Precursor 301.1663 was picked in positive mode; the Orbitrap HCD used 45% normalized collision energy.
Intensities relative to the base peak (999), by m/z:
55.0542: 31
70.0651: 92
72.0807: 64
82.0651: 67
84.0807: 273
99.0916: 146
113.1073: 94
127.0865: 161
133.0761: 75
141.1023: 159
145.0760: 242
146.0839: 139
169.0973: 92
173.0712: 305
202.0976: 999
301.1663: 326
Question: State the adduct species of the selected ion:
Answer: [M+H]+
Question: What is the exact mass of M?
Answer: 300.1586
Question: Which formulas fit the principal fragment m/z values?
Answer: 202.0976 C11H12N3O+, 173.0712 C10H9N2O+, 84.0807 C5H10N+
Question: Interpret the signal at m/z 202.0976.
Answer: C11H12N3O+
Question: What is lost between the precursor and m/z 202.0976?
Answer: C5H9NO
Question: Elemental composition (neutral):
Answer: C16H20N4O2
Question: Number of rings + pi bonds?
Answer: 9
Question: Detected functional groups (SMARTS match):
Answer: amide, lactam, benzene ring, piperazine, imidazole
Question: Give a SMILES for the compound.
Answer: Cc1nc2ccccc2n1CC(=O)N1CC(=O)NCC1(C)C
